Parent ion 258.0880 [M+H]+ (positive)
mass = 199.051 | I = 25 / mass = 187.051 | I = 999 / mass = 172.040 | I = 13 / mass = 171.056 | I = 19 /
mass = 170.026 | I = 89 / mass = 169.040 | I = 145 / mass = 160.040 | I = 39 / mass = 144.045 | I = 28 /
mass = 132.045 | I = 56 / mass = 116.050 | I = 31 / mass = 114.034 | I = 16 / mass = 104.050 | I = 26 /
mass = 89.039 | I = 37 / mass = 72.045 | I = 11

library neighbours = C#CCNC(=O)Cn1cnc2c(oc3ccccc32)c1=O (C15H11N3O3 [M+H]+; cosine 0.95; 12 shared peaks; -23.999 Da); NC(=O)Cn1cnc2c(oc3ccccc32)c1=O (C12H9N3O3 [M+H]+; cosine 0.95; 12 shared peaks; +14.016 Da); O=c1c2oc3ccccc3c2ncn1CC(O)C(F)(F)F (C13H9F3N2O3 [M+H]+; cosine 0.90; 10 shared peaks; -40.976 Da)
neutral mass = 257.0800
formula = C13H11N3O3
smiles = CNC(=O)Cn1cnc2c(oc3ccccc32)c1=O
instrument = Bruker timsTOF Pro 2
collision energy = 40 eV
ccs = 157.8
